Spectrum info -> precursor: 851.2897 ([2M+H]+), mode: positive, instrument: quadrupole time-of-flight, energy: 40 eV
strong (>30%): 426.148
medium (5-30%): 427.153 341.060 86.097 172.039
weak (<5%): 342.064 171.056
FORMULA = C22H23N3O4S
FRAGMENTS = 426.148 C22H24N3O4S+, 172.039 C10H6NO2+, 86.097 C5H12N+
SMILES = O=C(NCc1ccccc1S(=O)(=O)N1CCCCC1)c1cc(O)nc2ccccc12
